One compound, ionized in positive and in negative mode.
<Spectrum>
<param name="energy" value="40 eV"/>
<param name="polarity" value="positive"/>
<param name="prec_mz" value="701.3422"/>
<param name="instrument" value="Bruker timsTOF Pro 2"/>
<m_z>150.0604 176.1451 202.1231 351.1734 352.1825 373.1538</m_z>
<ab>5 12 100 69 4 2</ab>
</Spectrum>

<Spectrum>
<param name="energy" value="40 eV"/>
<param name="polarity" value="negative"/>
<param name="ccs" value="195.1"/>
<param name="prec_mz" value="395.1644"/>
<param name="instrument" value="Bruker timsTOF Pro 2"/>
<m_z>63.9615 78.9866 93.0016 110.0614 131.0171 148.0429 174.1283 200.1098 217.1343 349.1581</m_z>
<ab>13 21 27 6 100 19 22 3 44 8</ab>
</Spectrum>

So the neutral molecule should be 350.1675 from 701.3422 as [2M+H]+, 350.1662 from 395.1644 as [M+HCOO]-.
- State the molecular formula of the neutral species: C18H26N2O3S
- Annotate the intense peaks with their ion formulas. from the [2M+H]+ precursor, 351.1734 C18H27N2O3S+; 202.1231 C13H16NO+; 176.1451 C12H18N+
- Any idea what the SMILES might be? O=C(NC1CCCS(=O)(=O)C1)N1CCCCC1Cc1ccccc1
- Which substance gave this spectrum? 2-benzyl-N-(1,1-dioxo-1lambda6-thian-3-yl)piperidine-1-carboxamide
